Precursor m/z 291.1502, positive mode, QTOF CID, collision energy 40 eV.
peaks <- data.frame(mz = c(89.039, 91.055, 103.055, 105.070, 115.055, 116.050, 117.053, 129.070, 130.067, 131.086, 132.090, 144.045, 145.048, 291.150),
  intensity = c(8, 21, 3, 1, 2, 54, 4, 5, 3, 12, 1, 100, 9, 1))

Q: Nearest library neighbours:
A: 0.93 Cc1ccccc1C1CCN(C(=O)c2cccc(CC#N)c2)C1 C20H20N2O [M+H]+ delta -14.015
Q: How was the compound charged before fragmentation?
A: [M+H]+
Q: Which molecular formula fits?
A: C19H18N2O
Q: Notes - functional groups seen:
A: amide; nitrile; benzene ring; pyrrolidine
Q: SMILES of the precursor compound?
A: Cc1c(C#N)cccc1C(=O)N1CCC(c2ccccc2)C1
